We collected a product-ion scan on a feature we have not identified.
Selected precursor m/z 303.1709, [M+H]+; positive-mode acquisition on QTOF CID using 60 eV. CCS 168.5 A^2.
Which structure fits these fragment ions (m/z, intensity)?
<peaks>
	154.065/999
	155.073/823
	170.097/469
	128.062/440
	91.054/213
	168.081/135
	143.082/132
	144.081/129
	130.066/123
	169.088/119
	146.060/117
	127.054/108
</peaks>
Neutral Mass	302.1630
Precursor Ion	C17H23N2O3+
Fragments	170.097 C12H12N+, 155.073 C11H9N+, 154.065 C11H8N+
Formula	C17H22N2O3
Rdbe	8
Groups	carboxylic acid, amide, aniline nitrogen, benzene ring, pyrrolidine
Smiles	Cc1ccc(N2CCCC2)c(C(=O)N2CCC(C(=O)O)C2)c1
